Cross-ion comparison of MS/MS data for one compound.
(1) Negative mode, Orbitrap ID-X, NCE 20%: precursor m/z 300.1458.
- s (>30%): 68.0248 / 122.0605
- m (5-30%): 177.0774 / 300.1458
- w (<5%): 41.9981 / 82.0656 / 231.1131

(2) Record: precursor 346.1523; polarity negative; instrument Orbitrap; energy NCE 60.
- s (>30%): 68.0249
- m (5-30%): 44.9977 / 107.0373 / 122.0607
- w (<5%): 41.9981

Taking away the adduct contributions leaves 301.1531 from 300.1458 as [M-H]-; 301.1541 from 346.1523 as [M+HCOO]-.
Question: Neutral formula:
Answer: C15H19N5O2
Question: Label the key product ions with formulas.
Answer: from the [M-H]- precursor, 177.0774 C8H9N4O-; 122.0605 C7H8NO-; 68.0248 C2H2N3-
Question: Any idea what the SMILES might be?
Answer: COc1cccc(NC(=O)N2CCCC2Cn2cncn2)c1
